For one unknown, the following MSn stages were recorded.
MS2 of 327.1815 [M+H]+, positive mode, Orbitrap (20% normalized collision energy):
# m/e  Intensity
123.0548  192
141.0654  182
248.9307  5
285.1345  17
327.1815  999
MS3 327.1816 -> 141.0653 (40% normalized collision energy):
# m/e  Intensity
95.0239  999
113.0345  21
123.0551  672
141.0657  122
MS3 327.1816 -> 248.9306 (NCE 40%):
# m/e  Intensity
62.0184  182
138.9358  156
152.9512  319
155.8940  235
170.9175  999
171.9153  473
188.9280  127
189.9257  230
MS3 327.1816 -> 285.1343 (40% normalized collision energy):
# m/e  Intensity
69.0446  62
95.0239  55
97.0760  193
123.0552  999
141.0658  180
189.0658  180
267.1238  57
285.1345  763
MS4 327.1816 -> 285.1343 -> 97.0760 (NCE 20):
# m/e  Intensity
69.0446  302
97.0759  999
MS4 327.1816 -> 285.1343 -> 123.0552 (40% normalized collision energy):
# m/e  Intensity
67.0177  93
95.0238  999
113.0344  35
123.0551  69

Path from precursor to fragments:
C18H23N4O2+ -(C3H6)-> C15H17N4O2+ -(C10H8N2O2)-> C5H9N2+
C18H23N4O2+ -(C3H6)-> C15H17N4O2+ -(C9H10N2O)-> C6H7N2O+
formula: C18H22N4O2
smiles: CCCN1C(=O)CCc2cc(NC(=O)c3ccn(CC)n3)ccc21
name: 1-ETHYL-N-(2-OXO-1-PROPYL-1,2,3,4-TETRAHYDROQUINOLIN-6-YL)-1H-PYRAZOLE-3-CARBOXAMIDE
